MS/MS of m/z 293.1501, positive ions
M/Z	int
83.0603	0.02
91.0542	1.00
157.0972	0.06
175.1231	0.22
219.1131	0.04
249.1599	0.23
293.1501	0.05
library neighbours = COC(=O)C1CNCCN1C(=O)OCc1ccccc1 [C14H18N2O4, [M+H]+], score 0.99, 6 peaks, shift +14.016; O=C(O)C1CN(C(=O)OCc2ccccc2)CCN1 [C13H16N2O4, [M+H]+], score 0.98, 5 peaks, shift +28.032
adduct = [M+H]+
formula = C15H20N2O4
precursor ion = C15H21N2O4+
fragments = 249.1599 C14H21N2O2+, 219.1131 C12H15N2O2+, 175.1231 C11H15N2+, 157.0972 C7H13N2O2+, 91.0542 C7H7+
neutral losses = CO2 (carbon dioxide) to 249.1599
rdbe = 7
smiles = c1ccc(COC(=O)N2CCNCC2C(=O)OCC)cc1
instrument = Orbitrap ID-X
collision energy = NCE 20
